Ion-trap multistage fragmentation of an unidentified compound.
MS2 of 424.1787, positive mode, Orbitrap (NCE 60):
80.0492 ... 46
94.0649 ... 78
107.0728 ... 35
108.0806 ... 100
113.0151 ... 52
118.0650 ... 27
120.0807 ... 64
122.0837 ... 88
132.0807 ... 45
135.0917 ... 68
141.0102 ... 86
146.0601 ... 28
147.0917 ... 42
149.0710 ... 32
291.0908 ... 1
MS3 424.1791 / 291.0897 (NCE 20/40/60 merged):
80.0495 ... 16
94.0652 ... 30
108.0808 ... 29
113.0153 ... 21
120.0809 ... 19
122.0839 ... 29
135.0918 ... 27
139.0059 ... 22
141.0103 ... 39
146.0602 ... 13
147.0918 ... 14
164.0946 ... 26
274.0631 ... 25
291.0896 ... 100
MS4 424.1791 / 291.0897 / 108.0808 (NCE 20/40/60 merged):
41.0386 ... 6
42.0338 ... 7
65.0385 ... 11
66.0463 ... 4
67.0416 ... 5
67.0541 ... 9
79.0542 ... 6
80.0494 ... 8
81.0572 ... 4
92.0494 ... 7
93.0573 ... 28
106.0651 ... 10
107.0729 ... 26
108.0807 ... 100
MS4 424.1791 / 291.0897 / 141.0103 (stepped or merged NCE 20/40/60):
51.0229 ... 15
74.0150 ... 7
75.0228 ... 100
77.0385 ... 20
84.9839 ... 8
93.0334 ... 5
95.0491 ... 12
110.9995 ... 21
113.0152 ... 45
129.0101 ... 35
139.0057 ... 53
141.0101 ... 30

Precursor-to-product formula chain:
C24H27ClN3O2+, minus C9H11N gives C15H16ClN2O2+, minus C8H6ClNO2 gives C7H10N+
C24H27ClN3O2+, minus C9H11N gives C15H16ClN2O2+, minus C8H10N2O gives C7H6ClO+
1. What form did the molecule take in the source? [M+H]+
2. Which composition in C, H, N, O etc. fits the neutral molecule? C24H26ClN3O2
3. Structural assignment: Cn1cccc1C(CNC(=O)COc1ccc(Cl)cc1)N1CCc2ccccc2C1
